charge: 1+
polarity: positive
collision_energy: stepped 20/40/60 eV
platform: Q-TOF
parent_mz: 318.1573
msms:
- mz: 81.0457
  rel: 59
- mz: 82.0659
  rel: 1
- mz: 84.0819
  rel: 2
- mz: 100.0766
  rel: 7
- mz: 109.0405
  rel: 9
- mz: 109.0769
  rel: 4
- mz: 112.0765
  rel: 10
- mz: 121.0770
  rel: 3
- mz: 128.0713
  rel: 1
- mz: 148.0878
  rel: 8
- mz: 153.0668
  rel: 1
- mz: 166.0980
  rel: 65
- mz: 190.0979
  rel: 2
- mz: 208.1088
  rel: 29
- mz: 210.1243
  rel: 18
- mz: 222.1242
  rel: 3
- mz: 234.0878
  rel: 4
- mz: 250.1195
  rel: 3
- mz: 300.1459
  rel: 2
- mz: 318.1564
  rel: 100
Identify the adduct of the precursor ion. [M+H]+. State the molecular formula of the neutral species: C15H19N5O3. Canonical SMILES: CC1CN(C(=O)Cn2cccn2)CC(c2nc(C3CC3)no2)O1.
